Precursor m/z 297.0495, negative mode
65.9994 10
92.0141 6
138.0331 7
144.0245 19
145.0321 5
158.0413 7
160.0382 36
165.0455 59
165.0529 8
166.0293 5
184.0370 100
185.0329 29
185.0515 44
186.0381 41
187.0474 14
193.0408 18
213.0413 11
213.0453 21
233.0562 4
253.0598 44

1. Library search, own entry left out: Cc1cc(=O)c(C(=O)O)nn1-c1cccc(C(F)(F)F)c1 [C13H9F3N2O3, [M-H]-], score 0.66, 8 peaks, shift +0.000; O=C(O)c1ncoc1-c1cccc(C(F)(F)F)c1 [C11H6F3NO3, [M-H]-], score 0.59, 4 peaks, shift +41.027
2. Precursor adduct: [M-H]-
3. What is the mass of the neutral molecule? 298.0565
4. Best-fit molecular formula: C13H9F3N2O3
5. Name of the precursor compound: 6-methyl-4-oxo-1-[2-(trifluoromethyl)phenyl]-1,4-dihydropyridazine-3-carboxylic acid
6. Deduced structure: Cc1cc(=O)c(C(=O)O)nn1-c1ccccc1C(F)(F)F
7. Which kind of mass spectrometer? Bruker timsTOF Pro 2
8. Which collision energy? 40 eV
9. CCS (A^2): 159.3
